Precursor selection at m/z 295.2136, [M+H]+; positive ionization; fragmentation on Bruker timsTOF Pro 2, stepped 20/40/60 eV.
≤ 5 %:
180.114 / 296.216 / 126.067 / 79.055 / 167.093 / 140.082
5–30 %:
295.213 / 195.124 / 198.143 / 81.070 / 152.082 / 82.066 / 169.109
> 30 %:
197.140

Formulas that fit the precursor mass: C15H26N4O2 (+2.5 ppm), C13H31N2O3P (-3.1 ppm), C8H23FN10O (+7.8 ppm), C12H30N4O2S (-8.9 ppm), C10H24F2N8 (-9.8 ppm); 10 CHNOPSFCl formulas within 10 ppm
Molecular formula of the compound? C15H26N4O2
Precursor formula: C15H27N4O2+
For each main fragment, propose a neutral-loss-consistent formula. 197.140 C9H17N4O+, 195.124 C9H15N4O+, 81.070 C6H9+
Connectivity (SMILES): c1(=O)[nH]nc(C2CCN(C(=O)CCC(C)C)CC2)n1CC
